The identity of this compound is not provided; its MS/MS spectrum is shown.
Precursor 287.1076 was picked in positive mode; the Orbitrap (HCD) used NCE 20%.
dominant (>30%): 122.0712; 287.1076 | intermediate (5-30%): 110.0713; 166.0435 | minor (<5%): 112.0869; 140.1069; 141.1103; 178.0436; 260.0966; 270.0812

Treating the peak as [M+H]+ leaves a neutral of 287.1076 - 1.0073 = 286.1003 Da.
Filtering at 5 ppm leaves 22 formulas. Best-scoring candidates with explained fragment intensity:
C13H14N6S +0.9 ppm, 95%
C12H16ClFN4O +2.3 ppm, 77%
C11H16FN4O2P +2.9 ppm, 75%
C10H15FN6OS -3.1 ppm, 94%
Most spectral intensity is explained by C13H14N6S; it sits at +0.9 ppm with RDBE 10.
Interpretation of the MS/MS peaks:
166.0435 C7H8N3S+, loss of C6H7N3
122.0712 C6H8N3+, loss of C7H7N3S
112.0869 C5H10N3+, loss of C8H5N3S
110.0713 C5H8N3+, loss of C8H7N3S
Answer: C13H14N6S, Cn1nc(N)c2c1CN(c1ncnc3scc(C)c13)C2
